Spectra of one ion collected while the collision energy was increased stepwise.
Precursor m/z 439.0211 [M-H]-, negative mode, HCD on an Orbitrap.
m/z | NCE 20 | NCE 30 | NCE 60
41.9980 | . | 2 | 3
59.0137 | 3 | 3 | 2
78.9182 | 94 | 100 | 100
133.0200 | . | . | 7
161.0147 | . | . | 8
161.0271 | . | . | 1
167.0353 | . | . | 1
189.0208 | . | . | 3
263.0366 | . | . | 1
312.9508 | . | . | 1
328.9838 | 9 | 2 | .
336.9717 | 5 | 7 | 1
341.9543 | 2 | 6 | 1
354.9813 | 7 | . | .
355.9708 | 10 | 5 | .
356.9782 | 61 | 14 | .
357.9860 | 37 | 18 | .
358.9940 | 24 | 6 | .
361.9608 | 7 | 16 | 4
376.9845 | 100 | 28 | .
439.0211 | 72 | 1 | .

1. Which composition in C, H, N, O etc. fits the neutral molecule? C17H15BrF2N4O3
2. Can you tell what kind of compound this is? Benzene and substituted derivatives / Benzoic acids and derivatives
3. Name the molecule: Binimetinib
4. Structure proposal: Cn1cnc2c(F)c(Nc3ccc(Br)cc3F)c(C(=O)NOCCO)cc21
